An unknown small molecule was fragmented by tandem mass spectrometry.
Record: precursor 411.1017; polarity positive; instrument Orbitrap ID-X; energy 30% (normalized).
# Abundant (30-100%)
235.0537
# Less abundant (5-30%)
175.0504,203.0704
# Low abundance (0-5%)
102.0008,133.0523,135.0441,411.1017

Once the [M+H]+ adduct is accounted for, M = 411.1017 - 1.0073 = 410.0944 Da.
120 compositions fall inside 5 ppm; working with C21H18N2O5S (+1.9 ppm; RDBE 14).
Here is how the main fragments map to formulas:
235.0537 C11H11N2O2S+, loss of C10H8O3
203.0704 C12H11O3+, loss of C9H8N2O2S
175.0504 C9H7N2O2+, loss of C12H12O3S
For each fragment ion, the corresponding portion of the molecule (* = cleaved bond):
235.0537 *CCSc1nnc(-c2cccc(OC)c2)o1
203.0704 *CCOc1ccc2c(C)cc(=O)oc2c1
175.0504 *c1nnc(-c2cccc(OC)c2)o1
These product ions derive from COc1cccc(-c2nnc(SCCOc3ccc4c(C)cc(=O)oc4c3)o2)c1, molecular formula C21H18N2O5S.
